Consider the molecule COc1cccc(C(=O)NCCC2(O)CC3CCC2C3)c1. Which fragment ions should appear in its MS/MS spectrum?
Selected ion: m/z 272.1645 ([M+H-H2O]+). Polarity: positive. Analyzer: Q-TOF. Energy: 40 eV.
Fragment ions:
135.045 ... 100,
121.102 ... 38,
93.071 ... 37,
79.055 ... 30,
107.050 ... 26,
109.066 ... 25,
77.039 ... 20,
152.072 ... 11,
94.042 ... 6,
91.055 ... 5,
92.026 ... 4,
121.066 ... 3
CCS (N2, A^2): 164.5
